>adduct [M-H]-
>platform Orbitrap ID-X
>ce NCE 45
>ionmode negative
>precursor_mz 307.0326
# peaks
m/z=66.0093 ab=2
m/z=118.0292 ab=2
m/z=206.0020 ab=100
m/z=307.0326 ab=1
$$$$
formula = C12H12N4O2S2
groups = sulfonamide; benzene ring
smiles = CCCc1nnc(NC2=NS(=O)(=O)c3ccccc32)s1
